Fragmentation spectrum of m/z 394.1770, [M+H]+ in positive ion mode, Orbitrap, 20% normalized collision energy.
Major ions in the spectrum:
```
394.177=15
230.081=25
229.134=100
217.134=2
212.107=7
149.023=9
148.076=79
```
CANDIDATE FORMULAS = C12H27ClF3N7S (+2.0 ppm), C22H23N3O4 (+2.2 ppm), C12H24FN9O3S (-2.4 ppm), C18H27F3NO3P (+4.2 ppm); 48 CHNOPSFCl formulas within 5 ppm
FORMULA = C22H23N3O4
PRECURSOR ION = C22H24N3O4+
FRAGMENTS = 230.081 C13H12NO3+; 229.134 C14H17N2O+; 212.107 C14H14NO+; 149.023 C8H5O3+; 148.076 C9H10NO+
CLASS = N-acylpiperidines
SMILES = C1(=O)NC2(CCN(C(=O)c3ccc4c(c3)OCO4)CC2)N(C)c2ccc(C)cc21
